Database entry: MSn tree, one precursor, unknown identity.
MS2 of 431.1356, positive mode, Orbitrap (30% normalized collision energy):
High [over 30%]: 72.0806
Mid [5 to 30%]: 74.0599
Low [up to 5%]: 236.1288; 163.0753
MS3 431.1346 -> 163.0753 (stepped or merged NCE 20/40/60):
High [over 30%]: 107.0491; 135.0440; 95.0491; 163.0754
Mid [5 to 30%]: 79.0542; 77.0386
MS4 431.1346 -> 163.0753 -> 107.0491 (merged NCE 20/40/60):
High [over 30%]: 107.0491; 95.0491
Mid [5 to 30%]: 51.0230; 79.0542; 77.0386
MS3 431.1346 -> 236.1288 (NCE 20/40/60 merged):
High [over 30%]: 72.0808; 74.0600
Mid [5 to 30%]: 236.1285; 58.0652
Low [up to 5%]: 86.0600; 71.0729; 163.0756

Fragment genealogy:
C20H23ClF3N2O3+ -(C10H12ClF3N2O)-> C10H11O2+ -(C3H4O)-> C7H7O+
C20H23ClF3N2O3+ -(C7H5ClF3N)-> C13H18NO3+
{"adduct": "[M+H]+", "formula": "C20H22ClF3N2O3", "smiles": "CCOc1cccc(OCCN(C)C)c1C(=O)Nc1ccc(Cl)c(C(F)(F)F)c1"}
